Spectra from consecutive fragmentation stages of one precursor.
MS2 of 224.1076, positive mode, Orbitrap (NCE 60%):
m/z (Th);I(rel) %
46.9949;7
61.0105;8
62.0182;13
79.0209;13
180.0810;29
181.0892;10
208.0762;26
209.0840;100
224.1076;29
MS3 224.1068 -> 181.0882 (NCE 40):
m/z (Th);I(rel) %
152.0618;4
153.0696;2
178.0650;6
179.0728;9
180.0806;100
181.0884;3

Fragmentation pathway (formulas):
C15H14NO+ -(C2H3O)-> C13H11N+
Q: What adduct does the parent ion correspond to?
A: [M+H-H2O]+
Q: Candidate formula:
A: C15H15NO2
Q: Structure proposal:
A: c1(Nc2cccc(C)c2C)ccccc1C(=O)O
Q: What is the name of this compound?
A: mefenamic acid
